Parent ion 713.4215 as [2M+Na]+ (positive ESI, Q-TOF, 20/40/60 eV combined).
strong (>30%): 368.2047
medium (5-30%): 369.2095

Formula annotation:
C18H27N5O2
Formula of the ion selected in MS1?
C36H54N10NaO4+
